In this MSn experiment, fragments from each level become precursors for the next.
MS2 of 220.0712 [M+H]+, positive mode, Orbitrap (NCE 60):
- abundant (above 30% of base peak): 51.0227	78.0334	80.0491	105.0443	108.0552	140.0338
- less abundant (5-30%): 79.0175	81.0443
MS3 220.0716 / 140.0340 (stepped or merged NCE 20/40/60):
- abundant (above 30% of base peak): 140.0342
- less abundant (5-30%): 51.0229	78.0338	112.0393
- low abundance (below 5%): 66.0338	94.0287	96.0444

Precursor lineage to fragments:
C10H10N3O3+, minus C4H4N2 gives C6H6NO3+
formula	C10H9N3O3
smiles	Cn1cc(-n2cc(C(=O)O)ccc2=O)cn1
